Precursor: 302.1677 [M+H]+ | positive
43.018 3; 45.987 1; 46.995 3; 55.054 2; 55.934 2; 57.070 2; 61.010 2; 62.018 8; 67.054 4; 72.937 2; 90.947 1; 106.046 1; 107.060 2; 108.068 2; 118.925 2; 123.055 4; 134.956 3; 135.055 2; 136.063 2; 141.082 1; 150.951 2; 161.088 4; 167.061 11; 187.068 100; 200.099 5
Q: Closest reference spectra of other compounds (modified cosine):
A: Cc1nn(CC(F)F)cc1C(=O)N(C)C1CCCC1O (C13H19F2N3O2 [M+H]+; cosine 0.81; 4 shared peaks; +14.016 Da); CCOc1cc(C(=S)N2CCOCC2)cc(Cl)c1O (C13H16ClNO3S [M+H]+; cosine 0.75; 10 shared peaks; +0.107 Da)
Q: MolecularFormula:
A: C14H21F2N3O2
Q: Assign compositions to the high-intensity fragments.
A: 200.099 C9H12F2N3+; 187.068 C8H9F2N2O+; 167.061 C8H8FN2O+
Q: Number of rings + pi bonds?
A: 5
Q: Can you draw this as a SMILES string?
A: Cc1nn(CC(F)F)c(C)c1C(=O)N(C)C1CCCOC1
Q: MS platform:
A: Orbitrap ID-X
Q: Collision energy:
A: 60% (normalized)
